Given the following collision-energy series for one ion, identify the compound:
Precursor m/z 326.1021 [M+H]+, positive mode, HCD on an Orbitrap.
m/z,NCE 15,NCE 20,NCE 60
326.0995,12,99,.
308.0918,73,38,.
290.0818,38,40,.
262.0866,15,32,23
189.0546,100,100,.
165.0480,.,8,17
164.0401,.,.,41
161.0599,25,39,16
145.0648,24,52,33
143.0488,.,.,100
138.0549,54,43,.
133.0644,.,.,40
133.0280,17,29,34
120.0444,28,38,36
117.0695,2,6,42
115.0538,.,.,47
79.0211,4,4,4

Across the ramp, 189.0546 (C11H9O3+) is the base peak at the low end and 143.0488 (C10H7O+) at the high end.
Question: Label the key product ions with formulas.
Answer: 308.0918 C18H14NO4+, 290.0818 C18H12NO3+, 262.0866 C17H12NO2+, 189.0546 C11H9O3+, 161.0599 C10H9O2+, 145.0648 C10H9O+, 143.0488 C10H7O+, 138.0549 C7H8NO2+
Question: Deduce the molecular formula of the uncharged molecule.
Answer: C18H15NO5
Question: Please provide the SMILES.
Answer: CC1(C(=O)Nc2ccccc2C(=O)O)Cc2ccccc2C(=O)O1
